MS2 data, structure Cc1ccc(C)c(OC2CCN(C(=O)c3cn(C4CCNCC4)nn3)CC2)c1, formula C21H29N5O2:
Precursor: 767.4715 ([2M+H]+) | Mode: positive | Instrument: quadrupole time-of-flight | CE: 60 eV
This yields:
Big peaks (over 30%): 82.0652 84.0814 151.0870 206.1543. Mid-size peaks (5 to 30%): 123.0808 123.0924 179.0933 179.1171 204.1380 273.1615 301.1658 301.1914 384.2401. Small peaks (up to 5%): 122.0606.
